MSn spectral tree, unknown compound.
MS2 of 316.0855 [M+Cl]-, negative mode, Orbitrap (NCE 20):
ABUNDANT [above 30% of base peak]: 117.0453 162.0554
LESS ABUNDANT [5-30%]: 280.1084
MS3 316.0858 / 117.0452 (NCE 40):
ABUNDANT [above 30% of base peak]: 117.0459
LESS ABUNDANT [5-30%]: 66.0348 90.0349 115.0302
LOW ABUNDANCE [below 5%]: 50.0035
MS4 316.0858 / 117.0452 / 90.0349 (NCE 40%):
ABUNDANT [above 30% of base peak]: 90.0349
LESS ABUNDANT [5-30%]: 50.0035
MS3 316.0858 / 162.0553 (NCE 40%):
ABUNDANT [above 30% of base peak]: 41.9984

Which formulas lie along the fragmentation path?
C16H15ClN3O2-, minus C9H10ClNO2 gives C7H5N2-, minus CHN gives C6H4N-
C16H15ClN3O2-, minus C7H7ClN2 gives C9H8NO2-
Provide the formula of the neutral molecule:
C16H15N3O2
Candidate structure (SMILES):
N#Cc1ccc(NC(=O)NCC(O)c2ccccc2)cc1
